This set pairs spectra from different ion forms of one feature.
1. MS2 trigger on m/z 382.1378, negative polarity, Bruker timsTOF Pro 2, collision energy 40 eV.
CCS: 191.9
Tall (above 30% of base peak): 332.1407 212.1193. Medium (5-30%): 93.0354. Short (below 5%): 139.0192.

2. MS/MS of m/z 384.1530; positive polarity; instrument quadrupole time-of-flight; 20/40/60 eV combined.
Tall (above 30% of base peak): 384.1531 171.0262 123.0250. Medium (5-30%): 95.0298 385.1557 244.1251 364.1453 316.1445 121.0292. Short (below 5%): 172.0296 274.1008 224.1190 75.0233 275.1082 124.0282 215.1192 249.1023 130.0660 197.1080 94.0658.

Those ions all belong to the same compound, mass 383.1451 from 382.1378 as [M-H]-, 383.1457 from 384.1530 as [M+H]+.
Formula	C21H19F2N3O2
Fragments	from the [M-H]- precursor, 332.1407 C20H18N3O2-; 212.1193 C13H14N3-
Name	N-(3-cyclopropyl-4-methyl-1-phenyl-1H-pyrazol-5-yl)-2-(difluoromethoxy)benzamide
Smiles	Cc1c(C2CC2)nn(-c2ccccc2)c1NC(=O)c1ccccc1OC(F)F
